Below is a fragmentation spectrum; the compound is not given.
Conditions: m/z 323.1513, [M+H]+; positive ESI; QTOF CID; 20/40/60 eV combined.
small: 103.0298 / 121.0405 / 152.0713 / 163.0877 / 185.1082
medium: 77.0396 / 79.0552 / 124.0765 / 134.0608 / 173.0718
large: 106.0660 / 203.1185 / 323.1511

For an [M+H]+ ion, the uncharged species has mass 323.1513 - 1.0073 = 322.1440 Da.
Within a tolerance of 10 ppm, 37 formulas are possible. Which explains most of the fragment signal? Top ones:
C15H19FN4O3 -0.3 ppm, 100%
C16H23N2O3P -1.9 ppm, 100%
C17H23ClN2O2 -2.4 ppm, 100%
C18H18N4O2 +3.3 ppm, 100%
Rather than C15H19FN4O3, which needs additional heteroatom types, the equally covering C18H18N4O2 is selected (+3.3 ppm, RDBE 12).
Here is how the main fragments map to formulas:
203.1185 C12H15N2O+, loss of C6H4N2O
173.0718 C10H9N2O+, loss of C8H10N2O
134.0608 C8H8NO+, loss of C10H11N3O
106.0660 C7H8N+, loss of C11H11N3O2
77.0396 C6H5+, loss of C12H14N4O2
Fragment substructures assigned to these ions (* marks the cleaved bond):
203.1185 *C1CCN(C(=O)c2cc(CC)ccn2)C1
134.0608 *C(=O)c1cc(CC)ccn1
106.0660 *c1cc(CC)ccn1
The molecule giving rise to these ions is CCc1ccnc(C(=O)N2CCC(Oc3ccc(C#N)cn3)C2)c1 (C18H18N4O2).
Mirror-image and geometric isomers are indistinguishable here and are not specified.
